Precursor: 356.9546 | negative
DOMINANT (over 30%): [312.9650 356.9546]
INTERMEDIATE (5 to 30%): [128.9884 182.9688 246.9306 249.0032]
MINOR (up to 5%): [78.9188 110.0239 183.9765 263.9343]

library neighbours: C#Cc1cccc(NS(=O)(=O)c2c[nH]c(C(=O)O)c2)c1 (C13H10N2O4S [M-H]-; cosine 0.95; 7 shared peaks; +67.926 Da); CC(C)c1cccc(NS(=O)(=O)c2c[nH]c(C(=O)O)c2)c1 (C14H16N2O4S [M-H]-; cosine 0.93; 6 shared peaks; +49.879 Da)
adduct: [M-H]-
formula: C12H11BrN2O4S
precursor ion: C12H10BrN2O4S-
fragments: 312.9650 C11H10BrN2O2S-, 246.9306 C7H6BrNO2S-, 182.9688 C7H6BrN-, 128.9884 C4H3NO2S-
smiles: c1(S(=O)(=O)Nc2ccc(Br)c(C)c2)c[nH]c(C(=O)O)c1
instrument: Bruker timsTOF Pro 2
collision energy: 20 eV
ccs: 166.6
